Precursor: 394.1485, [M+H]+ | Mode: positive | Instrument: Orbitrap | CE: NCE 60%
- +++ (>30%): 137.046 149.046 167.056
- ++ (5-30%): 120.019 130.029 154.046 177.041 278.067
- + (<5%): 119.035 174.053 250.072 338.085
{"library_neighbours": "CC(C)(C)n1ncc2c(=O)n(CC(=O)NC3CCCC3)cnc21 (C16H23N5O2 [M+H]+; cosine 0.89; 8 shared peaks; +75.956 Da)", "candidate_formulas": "C18H18F3N5O2 (-0.1 ppm), C10H22F3N7O4S (+1.6 ppm), C12H28FN3O6S2 (+2.2 ppm), C12H24Cl2F3N7 (-2.6 ppm), C21H25F2NS2 (+4.0 ppm); 60 CHNOPSFCl formulas within 5 ppm", "formula": "C18H18F3N5O2", "fragments": "177.041 C7H5N4O2+; 149.046 C6H5N4O+; 137.046 C5H5N4O+", "smiles": "FC(F)(F)c1ccccc1NC(=O)Cn1cnc2c(cnn2C(C)(C)C)c1=O"}
